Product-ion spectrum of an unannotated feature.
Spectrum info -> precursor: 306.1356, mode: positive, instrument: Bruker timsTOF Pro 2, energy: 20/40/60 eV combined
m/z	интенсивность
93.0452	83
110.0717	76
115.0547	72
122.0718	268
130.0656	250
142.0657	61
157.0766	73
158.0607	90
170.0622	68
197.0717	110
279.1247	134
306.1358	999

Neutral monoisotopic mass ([M+H]+): 306.1356 - 1.0073 = 305.1283 Da
Entry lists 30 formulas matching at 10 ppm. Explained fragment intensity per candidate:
C14H16FN5O2 -1.6 ppm, 90%
C17H15N5O +2.2 ppm, 95%
C14H19N5OS -8.9 ppm, 90%
Formula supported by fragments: C17H15N5O, +2.2 ppm, RDBE 13.
Given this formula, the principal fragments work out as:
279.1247 C16H15N4O+, loss of hydrogen cyanide (CHN)
197.0717 C12H9N2O+, loss of C5H7N3
158.0607 C10H8NO+, loss of C7H8N4
130.0656 C9H8N+, loss of C8H8N4O
122.0718 C6H8N3+, loss of C11H8N2O
Likely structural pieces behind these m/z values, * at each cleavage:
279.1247 *C1CN(c2nccc(C)n2)CC12C(=O)Nc1ccccc12
197.0717 *CC(C#N)C1(C*)C(=O)Nc2ccccc21
Everything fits Cc1ccnc(N2CC(C#N)C3(C2)C(=O)Nc2ccccc23)n1, a C17H15N5O molecule.
